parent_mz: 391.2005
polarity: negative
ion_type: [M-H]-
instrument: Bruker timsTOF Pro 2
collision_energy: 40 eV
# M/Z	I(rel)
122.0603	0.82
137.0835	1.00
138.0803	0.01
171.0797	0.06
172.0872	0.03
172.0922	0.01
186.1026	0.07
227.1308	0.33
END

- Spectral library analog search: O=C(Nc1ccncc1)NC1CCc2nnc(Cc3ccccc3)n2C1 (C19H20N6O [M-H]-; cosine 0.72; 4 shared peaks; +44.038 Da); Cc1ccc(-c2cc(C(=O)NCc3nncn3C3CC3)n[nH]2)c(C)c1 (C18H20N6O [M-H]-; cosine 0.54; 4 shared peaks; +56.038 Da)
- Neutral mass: 392.2073
- Which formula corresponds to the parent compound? C20H24N8O
- Write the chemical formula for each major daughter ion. 227.1308 C13H15N4-; 186.1026 C11H12N3-; 137.0835 C6H9N4-
- Any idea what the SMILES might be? CN(C)c1ncc(NC(=O)NC2CCc3nnc(Cc4ccccc4)n3C2)cn1
